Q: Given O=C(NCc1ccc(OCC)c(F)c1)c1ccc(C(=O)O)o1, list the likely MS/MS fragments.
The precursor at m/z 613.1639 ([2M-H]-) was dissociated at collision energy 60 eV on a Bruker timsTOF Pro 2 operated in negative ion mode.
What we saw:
Strong (30-100%): [109.017 [C5H3NO2-]]
Medium (5-30%): [191.035 262.089 [C14H13FNO3-]]
Weak (0-5%): [218.023]
